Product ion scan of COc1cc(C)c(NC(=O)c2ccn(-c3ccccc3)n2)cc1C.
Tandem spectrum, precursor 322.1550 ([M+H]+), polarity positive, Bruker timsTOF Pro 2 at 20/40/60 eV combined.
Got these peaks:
m/z|intensidad|asignación
89.0390|4|C7H5+
116.0498|17|C8H6N+
142.0528|9|C9H6N2+
171.0559|100|C10H7N2O+
322.1555|9|C19H20N3O2+
